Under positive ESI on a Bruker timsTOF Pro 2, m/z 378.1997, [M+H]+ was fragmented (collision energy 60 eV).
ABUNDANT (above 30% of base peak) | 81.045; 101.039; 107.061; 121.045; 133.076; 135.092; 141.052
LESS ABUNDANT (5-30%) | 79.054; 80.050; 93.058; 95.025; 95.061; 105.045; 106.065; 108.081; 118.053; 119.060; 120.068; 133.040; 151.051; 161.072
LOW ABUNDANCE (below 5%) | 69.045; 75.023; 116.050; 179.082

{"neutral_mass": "377.1915", "formula": "C20H25F2N3O2", "fragments": "141.052 C8H7F2+; 121.045 C8H6F+; 81.045 C4H5N2+", "smiles": "CC(NC(=O)C1CCCOC1c1ccnn1C(C)C)c1ccc(F)cc1F"}
